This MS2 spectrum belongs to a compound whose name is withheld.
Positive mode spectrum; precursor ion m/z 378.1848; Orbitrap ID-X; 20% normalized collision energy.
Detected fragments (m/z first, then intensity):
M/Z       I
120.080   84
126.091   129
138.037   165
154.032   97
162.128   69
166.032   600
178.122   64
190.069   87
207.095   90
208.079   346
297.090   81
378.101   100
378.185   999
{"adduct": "[M+H]+", "formula": "C19H27N3O3S", "name": "1-AZEPANYL(1-BUTYL-7-METHYL-4,4-DIOXIDO-1H-4,1,2-BENZOTHIADIAZIN-3-YL)METHANONE", "smiles": "CCCCN1N=C(C(=O)N2CCCCCC2)S(=O)(=O)c2ccc(C)cc21"}
